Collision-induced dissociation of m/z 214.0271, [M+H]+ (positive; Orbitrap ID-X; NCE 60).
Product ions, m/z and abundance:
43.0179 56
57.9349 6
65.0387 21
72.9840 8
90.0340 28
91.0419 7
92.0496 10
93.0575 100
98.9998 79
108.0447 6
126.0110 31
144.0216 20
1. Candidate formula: C9H8ClNO3
2. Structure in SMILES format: CC(=O)Nc1ccc(Cl)c(C(=O)O)c1
3. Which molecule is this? 5-acetamido-2-chlorobenzoic acid
